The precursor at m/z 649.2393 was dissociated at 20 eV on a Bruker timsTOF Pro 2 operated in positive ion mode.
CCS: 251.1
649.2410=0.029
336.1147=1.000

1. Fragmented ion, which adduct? [2M+Na]+
2. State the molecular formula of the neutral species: C17H19N3OS
3. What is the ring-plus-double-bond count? 10
